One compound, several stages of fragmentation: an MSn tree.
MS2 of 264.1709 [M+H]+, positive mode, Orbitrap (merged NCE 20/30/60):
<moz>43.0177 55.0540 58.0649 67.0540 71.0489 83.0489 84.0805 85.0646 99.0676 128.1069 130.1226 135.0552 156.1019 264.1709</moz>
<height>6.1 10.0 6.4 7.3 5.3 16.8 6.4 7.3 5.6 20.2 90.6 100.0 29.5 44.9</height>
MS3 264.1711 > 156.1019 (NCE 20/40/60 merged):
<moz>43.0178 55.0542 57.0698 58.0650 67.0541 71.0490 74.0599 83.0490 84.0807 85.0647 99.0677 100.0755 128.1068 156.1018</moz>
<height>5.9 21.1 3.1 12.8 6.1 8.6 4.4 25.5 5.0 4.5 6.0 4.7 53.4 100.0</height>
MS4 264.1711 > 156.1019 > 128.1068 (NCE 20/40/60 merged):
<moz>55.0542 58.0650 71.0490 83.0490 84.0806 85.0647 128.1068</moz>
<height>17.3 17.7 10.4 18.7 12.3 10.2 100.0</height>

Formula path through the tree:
C14H22N3O2+ -(C6H8N2)-> C8H14NO2+ -(CO)-> C7H14NO+
{"formula": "C14H21N3O2", "smiles": "CCN(CC1CCCO1)C(=O)Nc1ccncc1C"}
